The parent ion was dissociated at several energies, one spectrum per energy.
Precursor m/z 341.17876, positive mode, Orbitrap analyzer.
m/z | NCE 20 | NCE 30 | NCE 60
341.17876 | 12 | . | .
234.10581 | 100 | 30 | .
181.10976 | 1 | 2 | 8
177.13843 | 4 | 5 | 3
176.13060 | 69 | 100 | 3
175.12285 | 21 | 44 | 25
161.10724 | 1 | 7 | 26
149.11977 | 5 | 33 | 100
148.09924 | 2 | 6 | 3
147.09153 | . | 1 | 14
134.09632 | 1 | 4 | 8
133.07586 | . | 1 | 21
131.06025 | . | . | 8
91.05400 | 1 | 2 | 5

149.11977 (C10H15N+) becomes the base peak at high energy, while 234.10581 (C12H16N3S+) holds that role at low energy.
Adduct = [M+H]+
Formula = C19H24N4S
Smiles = CCN(CC)c1ccc(C=NNC(=S)NCc2ccccc2)cc1
Name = 4-(diethylamino)benzaldehyde N-benzylthiosemicarbazone
